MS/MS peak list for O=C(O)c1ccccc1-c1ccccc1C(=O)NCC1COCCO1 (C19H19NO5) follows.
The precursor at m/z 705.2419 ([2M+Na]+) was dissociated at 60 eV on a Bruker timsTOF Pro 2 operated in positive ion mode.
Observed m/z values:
[364.1146]=100
[140.0601]=84
[180.0758]=59
[186.0470]=10
[286.1083]=10
Ion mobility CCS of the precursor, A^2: 238.5
